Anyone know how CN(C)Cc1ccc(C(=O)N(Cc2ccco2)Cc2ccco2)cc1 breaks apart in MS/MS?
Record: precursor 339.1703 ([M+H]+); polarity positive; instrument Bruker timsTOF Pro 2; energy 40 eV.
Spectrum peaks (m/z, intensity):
dominant (>30%):
81.0343; 91.0547; 118.0422; 122.0244; 157.0659
intermediate (5-30%):
90.0470; 128.0629; 171.0814; 184.0767; 199.0763
minor (<5%):
94.0297; 108.0454
